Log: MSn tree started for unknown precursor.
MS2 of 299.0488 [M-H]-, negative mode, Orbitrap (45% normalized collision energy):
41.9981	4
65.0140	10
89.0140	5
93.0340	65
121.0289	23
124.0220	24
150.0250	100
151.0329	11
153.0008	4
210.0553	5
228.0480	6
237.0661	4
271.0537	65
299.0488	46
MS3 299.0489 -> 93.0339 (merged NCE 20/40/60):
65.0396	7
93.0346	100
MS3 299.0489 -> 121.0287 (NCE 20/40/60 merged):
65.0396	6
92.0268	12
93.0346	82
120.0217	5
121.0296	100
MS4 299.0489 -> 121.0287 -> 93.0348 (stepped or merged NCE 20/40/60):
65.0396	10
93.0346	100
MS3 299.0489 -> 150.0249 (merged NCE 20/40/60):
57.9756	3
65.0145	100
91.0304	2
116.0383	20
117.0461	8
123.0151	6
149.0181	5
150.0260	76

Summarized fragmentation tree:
C15H11N2O3S- -(C9H6N2O2S)-> C6H5O-
C15H11N2O3S- -(C8H6N2OS)-> C7H5O2- -(CO)-> C6H5O-
C15H11N2O3S- -(C8H5O3)-> C7H6N2S-
FORMULA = C15H12N2O3S
SMILES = Cc1sc(NC(=O)c2ccc3c(c2)OCO3)c(C#N)c1C
NAME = N-(3-cyano-4,5-dimethylthiophen-2-yl)-1,3-benzodioxole-5-carboxamide
